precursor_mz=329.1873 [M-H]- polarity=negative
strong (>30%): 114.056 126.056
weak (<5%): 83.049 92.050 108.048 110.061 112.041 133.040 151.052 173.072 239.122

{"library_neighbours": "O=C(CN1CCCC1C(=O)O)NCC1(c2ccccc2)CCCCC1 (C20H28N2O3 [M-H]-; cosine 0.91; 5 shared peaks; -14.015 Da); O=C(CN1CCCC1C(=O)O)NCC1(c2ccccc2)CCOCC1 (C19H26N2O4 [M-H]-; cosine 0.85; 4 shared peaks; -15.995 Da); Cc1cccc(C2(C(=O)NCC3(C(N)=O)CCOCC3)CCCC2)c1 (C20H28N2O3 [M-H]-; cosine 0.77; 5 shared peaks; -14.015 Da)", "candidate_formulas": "C19H26N2O3 (+0.7 ppm), C16H30ClF3O (+2.6 ppm), C17H31O4P (-4.3 ppm), C14H26F4N2O2 (+4.7 ppm); 25 CHNOPSFCl formulas within 10 ppm", "formula": "C19H26N2O3", "fragments": "126.056 C6H8NO2-; 114.056 C5H8NO2-; 112.041 C5H6NO2-; 108.048 C6H6NO-", "smiles": "O=C(CN1CCCC1C(=O)O)NCC1(c2ccccc2)CCCC1", "instrument": "Bruker timsTOF Pro 2", "collision_energy": "60 eV", "ccs": "182.2"}
